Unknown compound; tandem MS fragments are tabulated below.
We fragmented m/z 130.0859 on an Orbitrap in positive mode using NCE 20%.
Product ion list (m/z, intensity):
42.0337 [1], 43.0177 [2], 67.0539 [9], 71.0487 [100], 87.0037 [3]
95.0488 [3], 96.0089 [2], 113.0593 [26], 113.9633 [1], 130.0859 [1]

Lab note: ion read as [M+H]+, so M = 130.0859 - 1.0073 = 129.0786 Da.
One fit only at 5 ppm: C6H11NO2 (error -2.8 ppm, ring plus double bond equivalents 2).
Candidate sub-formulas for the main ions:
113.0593 C6H9O2+, loss of ammonia (H3N)
71.0487 C4H7O+, loss of C2H5NO
67.0539 C5H7+, loss of CH5NO2
Output: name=vigabatrin; formula=C6H11NO2; smiles=C=CC(N)CCC(=O)O
Configuration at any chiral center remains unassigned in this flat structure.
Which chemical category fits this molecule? Amino acids, peptides, and analogues
